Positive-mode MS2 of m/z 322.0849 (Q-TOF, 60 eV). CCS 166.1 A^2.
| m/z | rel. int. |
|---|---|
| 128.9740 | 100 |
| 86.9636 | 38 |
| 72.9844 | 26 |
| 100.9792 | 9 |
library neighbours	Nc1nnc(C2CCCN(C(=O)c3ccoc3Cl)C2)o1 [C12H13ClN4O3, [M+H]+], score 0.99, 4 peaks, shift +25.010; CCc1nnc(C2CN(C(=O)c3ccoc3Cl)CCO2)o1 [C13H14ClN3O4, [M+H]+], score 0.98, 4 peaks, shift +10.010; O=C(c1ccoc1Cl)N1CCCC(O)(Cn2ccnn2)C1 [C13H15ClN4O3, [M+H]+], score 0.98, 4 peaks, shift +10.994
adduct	[M+H]+
formula	C16H16ClNO4
fragments	128.9740 C5H2ClO2+, 100.9792 C4H2ClO+, 72.9844 C3H2Cl+
smiles	COC(=O)CCN(C(=O)c1ccoc1Cl)c1ccccc1C
